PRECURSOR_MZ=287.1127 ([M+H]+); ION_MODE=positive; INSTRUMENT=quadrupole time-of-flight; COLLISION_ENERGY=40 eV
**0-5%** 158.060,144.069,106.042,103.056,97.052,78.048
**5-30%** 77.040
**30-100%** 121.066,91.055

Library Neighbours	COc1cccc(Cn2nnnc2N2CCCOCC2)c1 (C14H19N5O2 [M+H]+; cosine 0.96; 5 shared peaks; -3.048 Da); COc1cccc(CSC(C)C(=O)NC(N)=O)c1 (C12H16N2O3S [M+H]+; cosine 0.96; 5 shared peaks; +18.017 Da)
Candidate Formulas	C14H14N4O3 (-4.1 ppm), C13H22Cl2F2 (-4.3 ppm), C10H18N6S2 (+6.9 ppm), C15H12F2N4 (+8.5 ppm), C9H14N6O5 (+10.0 ppm); 35 CHNOPSFCl formulas within 10 ppm
Formula	C14H14N4O3
Fragments	121.066 C8H9O+; 91.055 C7H7+; 77.040 C6H5+
Smiles	o1nc(Cc2noc(Cc3cccc(OC)c3)n2)nc1C
